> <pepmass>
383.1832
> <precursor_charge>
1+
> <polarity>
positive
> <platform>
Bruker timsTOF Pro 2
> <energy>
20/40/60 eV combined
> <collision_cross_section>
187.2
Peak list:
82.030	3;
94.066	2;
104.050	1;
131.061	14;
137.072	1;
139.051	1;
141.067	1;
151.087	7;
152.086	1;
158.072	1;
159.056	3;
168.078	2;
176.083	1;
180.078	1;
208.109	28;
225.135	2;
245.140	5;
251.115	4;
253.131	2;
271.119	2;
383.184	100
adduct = [M+H]+
neutral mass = 382.1753
precursor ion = C19H23N6O3+
fragments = 251.115 C11H15N4O3+; 245.140 C13H17N4O+; 208.109 C10H14N3O2+; 131.061 C8H7N2+
formula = C19H22N6O3
rdbe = 12
groups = amide, aniline nitrogen, benzene ring, pyrrolidine, pyrazole, pyrimidine
smiles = Cn1c(N2CCC(NC(=O)Cn3cc4ccccc4n3)C2)cc(=O)n(C)c1=O
